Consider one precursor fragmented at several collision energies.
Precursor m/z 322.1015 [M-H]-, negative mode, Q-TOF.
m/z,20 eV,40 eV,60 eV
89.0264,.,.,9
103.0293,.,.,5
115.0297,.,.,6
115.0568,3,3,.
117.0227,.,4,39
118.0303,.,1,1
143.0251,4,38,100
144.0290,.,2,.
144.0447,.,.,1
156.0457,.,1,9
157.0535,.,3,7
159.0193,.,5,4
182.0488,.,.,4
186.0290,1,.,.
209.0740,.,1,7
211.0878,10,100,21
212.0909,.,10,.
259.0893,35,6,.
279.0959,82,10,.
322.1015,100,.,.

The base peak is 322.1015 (C15H14F2N3O3-) when the collision energy is low and 143.0251 (C8H3N2O-) when it is high.
What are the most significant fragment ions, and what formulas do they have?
279.0959 C14H13F2N2O2-; 259.0893 C14H12FN2O2-; 211.0878 C13H11N2O-; 143.0251 C8H3N2O-
Formula:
C15H15F2N3O3
Give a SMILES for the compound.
NC(=O)c1nc2cc(NC(=O)C3(C(F)F)CCCC3)ccc2o1
